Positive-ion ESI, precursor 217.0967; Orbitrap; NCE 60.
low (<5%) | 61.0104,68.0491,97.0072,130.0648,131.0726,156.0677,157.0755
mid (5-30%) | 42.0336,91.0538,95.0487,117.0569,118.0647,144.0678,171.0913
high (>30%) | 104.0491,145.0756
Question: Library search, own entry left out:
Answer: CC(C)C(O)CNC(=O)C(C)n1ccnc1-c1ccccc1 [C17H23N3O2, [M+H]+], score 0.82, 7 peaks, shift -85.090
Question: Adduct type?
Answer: [M+H]+
Question: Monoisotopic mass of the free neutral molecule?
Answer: 216.0899
Question: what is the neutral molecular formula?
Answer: C12H12N2O2
Question: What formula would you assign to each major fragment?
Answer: 171.0913 C11H11N2+, 145.0756 C9H9N2+, 144.0678 C9H8N2+
Question: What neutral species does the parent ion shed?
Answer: CH2O2 (formic acid (or H2O + CO)) to 171.0913
Question: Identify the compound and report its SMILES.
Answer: CC(C(=O)O)n1ccnc1-c1ccccc1
